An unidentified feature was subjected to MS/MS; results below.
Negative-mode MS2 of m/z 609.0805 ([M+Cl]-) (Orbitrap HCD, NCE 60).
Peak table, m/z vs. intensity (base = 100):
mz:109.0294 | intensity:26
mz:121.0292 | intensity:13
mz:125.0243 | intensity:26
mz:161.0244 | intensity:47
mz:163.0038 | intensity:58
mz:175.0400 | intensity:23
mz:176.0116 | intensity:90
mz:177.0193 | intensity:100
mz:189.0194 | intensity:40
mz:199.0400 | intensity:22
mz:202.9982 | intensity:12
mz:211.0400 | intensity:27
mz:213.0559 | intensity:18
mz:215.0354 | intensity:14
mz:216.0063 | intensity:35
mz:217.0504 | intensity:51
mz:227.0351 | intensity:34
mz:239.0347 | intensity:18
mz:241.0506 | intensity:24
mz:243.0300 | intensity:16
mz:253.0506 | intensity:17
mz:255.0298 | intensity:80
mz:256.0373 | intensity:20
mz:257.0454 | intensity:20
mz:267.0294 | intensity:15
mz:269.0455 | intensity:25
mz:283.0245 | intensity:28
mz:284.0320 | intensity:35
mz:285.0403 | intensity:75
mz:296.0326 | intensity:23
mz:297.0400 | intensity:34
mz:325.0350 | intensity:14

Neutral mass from [M+Cl]-: 609.0805 - 34.9694 = 574.1111 Da.
5 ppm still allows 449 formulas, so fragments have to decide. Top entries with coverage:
C32H19FN4O4S 0.0 ppm, 100%
C30H22O12 0.0 ppm, 100%
C26H18F4N4O7 -0.1 ppm, 100%
C24H15FN10O7 +0.3 ppm, 100%
C28H24F2O9S +0.3 ppm, 100%
Coverage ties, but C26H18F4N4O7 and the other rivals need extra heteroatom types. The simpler C30H22O12 is right (0.0 ppm; RDBE 20).
Annotated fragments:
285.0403 C15H9O6-, loss of C15H13ClO6
255.0298 C14H7O5-, loss of C16H15ClO7
177.0193 C9H5O4-, loss of C21H17ClO8
176.0116 C9H4O4-, loss of C21H18ClO8
163.0038 C8H3O4-, loss of C22H19ClO8
For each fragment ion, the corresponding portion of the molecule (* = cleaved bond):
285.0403 *C(=O)C1(*)c2c(O)cc(O)cc2OC1c1ccc(O)c(O)c1
255.0298 *C1(*)c2c(O)cc(O)cc2OC1c1ccc(O)c(O)c1
Which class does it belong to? Phenylpropanoids and polyketides / 2-arylbenzofuran flavonoids
Dominant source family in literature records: Pinaceae
Compound: O=C1Oc2cc(O)c3c(c2C12c1c(O)cc(O)cc1OC2c1ccc(O)c(O)c1)OC(c1ccc(O)c(O)c1)C(O)C3; Formula: C30H22O12
